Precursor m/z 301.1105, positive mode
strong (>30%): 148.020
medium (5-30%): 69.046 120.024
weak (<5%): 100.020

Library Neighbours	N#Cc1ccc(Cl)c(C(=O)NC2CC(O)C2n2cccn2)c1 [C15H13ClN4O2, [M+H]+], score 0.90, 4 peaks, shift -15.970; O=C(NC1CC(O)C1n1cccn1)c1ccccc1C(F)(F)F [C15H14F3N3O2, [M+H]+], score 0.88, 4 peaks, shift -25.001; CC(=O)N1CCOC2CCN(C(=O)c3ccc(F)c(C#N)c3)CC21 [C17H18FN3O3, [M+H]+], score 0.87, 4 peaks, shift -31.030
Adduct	[M+H]+
Formula	C15H13FN4O2
Smiles	N#Cc1cc(C(=O)NC2CC(O)C2n2cccn2)ccc1F
Instrument	Bruker timsTOF Pro 2
Collision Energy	40 eV
